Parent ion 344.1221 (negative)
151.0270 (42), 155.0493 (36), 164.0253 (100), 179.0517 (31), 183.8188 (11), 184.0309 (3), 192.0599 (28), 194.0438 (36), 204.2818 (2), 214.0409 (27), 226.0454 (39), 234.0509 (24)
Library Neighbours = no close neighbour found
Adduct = [M-H]-
Formula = C18H17F2N3O2
Fragments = 194.0438 C10H6F2NO-; 184.0309 C10H3FN3-; 164.0253 C10H2N3-
Smiles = N#Cc1cnc2ccc(OC(F)F)cc2c1NCC1CC2CCC1O2
Name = 6-(difluoromethoxy)-4-[({7-oxabicyclo[2.2.1]heptan-2-yl}methyl)amino]quinoline-3-carbonitrile
Instrument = Bruker timsTOF Pro 2
Collision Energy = 60 eV
Ccs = 185.6
